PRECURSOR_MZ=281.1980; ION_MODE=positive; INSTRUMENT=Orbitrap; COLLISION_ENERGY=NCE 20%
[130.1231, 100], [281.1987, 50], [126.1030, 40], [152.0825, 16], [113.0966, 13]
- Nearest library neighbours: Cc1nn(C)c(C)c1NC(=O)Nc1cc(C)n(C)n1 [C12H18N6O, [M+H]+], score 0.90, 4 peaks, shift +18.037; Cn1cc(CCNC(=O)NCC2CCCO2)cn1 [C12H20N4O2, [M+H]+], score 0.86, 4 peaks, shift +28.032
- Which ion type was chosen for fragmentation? [M+H]+
- Monoisotopic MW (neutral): 280.1899
- Composition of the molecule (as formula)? C14H24N4O2
- Precursor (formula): C14H25N4O2+
- Note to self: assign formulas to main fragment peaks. 152.0825 C7H10N3O+; 130.1231 C7H16NO+; 126.1030 C6H12N3+
- SMILES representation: CC(NC(=O)Nc1ccn(C(C)C)n1)C1CCCCO1
